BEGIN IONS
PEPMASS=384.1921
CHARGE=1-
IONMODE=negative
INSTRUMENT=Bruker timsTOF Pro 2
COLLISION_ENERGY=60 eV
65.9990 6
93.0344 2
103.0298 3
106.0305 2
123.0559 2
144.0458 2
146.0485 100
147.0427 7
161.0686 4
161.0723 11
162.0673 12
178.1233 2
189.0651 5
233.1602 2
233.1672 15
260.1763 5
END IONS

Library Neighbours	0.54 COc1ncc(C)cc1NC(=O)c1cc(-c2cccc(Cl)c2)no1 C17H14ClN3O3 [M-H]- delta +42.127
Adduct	[M-H]-
Neutral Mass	385.2002
Formula	C21H27N3O4
Rdbe	10
Groups	carboxylic acid; amide; piperidine; furan; pyrazole
Smiles	Cc1ccc(-c2nn(C)cc2C(=O)N2CCC3CC(CC(=O)O)CCC3C2)o1
